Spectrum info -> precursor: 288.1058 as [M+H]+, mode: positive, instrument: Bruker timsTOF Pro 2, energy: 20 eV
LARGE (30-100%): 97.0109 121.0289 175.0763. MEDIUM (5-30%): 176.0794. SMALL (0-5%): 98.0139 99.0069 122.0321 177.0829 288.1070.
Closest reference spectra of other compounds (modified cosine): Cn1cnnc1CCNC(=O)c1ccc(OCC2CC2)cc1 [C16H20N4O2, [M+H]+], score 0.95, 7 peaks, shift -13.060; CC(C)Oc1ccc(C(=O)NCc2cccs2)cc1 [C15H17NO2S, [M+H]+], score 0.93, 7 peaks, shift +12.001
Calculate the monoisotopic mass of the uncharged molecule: 287.0980
Top-ranked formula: C16H17NO2S
MS2 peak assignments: 175.0763 C11H11O2+; 121.0289 C7H5O2+; 97.0109 C5H5S+
How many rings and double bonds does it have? 9
Which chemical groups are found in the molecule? amide, benzene ring, thiophene
In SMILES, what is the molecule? C1CC1COc1ccc(C(=O)NCc2cccs2)cc1
Assigned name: 4-(cyclopropylmethoxy)-N-[(thiophen-2-yl)methyl]benzamide
